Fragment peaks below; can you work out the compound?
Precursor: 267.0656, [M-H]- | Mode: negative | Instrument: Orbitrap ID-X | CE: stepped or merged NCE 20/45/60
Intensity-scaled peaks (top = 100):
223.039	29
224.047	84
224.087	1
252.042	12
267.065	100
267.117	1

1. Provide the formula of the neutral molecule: C16H12O4
2. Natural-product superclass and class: Polyketides; Polycyclic aromatic polyketides
3. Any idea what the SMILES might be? COc1c(C)c(O)cc2c1C(=O)c1ccccc1C2=O
4. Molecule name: Rubiadin 1-methyl ether
